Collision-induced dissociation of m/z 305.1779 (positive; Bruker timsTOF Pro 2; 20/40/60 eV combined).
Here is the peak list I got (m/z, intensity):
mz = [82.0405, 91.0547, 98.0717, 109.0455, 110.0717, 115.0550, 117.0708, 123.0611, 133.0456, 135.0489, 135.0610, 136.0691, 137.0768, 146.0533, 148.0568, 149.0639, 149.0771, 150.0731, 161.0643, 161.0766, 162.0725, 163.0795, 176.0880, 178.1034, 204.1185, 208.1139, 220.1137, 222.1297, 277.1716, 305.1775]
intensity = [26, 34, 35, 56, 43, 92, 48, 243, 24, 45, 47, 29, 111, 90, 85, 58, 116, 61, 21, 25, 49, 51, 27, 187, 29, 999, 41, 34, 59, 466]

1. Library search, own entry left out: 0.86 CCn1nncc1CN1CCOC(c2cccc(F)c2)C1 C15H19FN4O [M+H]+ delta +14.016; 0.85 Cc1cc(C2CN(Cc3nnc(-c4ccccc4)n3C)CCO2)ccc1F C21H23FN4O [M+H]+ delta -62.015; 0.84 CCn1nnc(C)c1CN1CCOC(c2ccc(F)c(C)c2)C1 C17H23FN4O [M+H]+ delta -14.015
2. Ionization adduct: [M+H]+
3. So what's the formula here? C16H21FN4O
4. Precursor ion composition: C16H22FN4O+
5. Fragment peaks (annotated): 208.1139 C12H15FNO+; 178.1034 C11H13FN+; 150.0731 C9H9FN+; 149.0771 C10H10F+; 148.0568 C9H7FN+; 146.0533 C10H7F+; 137.0768 C9H10F+; 123.0611 C8H8F+
6. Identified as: 4-[(1-ethyl-1H-1,2,3-triazol-5-yl)methyl]-2-(4-fluoro-3-methylphenyl)morpholine
7. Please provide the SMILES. CCn1nncc1CN1CCOC(c2ccc(F)c(C)c2)C1
